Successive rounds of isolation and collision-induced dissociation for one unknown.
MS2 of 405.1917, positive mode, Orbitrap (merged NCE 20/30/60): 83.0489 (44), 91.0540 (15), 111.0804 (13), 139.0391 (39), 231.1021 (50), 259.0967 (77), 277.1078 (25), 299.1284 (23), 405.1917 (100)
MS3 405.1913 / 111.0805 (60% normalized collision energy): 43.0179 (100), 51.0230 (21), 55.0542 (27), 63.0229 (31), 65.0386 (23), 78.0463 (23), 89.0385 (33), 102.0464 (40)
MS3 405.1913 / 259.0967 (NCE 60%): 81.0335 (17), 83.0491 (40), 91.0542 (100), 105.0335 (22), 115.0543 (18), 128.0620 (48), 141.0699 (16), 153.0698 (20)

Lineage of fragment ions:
C22H29O7+, minus C15H18O6 gives C7H11O+
C22H29O7+, minus C7H14O3 gives C15H15O4+
Question: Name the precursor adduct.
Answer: [M+H]+
Question: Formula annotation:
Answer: C22H28O7
Question: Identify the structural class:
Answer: Furofurans
Question: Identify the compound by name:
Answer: Asteltoxin C
Question: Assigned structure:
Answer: COc1cc(=O)oc(C=CC=CC=CC2OC3OC(C)C(C)(O)C3(C)C2O)c1C
